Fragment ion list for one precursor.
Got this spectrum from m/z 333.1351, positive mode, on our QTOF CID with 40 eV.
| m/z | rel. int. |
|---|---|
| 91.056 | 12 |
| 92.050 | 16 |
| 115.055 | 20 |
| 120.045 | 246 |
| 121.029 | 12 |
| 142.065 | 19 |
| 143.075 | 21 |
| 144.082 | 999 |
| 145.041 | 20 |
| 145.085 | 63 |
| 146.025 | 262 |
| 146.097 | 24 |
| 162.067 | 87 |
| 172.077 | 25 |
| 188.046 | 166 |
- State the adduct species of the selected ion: [M+H]+
- Empirical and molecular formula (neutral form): C19H16N4O2
- Report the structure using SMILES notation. Cc1ccc2c(CC(=O)Nc3ccc(-c4nnco4)cc3)c[nH]c2c1
